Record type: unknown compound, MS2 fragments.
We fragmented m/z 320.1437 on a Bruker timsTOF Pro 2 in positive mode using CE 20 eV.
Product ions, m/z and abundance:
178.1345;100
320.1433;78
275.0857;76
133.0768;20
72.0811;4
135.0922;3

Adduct [M+H]+ -> M = 320.1437 - 1.0073 = 319.1364 Da
Accurate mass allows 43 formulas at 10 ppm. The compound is C16H21N3O2S (+3.1 ppm, 8 rings plus double bonds).
Diagnostic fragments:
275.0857 C14H15N2O2S+, loss of dimethylamine or ethylamine (C2H7N)
178.1345 C10H16N3+, loss of C6H6O2S
135.0922 C8H11N2+, loss of C8H11NO2S
133.0768 C8H9N2+, loss of C8H13NO2S
72.0811 C4H10N+, loss of C12H12N2O2S
Interpreted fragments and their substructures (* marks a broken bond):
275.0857 *CCN(Cc1ccccn1)S(=O)(=O)c1ccccc1
178.1345 *N(CCN(C)C)Cc1ccccn1
135.0922 *CCN(*)Cc1ccccn1
133.0768 *CCN(*)Cc1ccccn1
All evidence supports C16H21N3O2S with the connectivity CN(C)CCN(Cc1ccccn1)S(=O)(=O)c1ccccc1.
